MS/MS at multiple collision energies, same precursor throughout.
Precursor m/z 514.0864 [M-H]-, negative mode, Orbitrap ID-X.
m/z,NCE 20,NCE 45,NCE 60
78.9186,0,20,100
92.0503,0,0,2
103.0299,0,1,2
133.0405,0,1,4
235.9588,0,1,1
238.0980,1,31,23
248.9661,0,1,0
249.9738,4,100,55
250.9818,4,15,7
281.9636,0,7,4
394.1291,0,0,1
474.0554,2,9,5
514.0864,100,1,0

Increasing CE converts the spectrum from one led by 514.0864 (C26H21BrN5O2-) to one led by 78.9186 (Br-).
fragments	250.9818 C10H8BrN2O-; 238.0980 C14H12N3O-; 78.9186 Br-
formula	C26H22BrN5O2
smiles	C#CCN(Cc1cc2c(=O)nc(C)[nH]c2cc1Br)c1ccc(C(=O)NCc2cccnc2)cc1
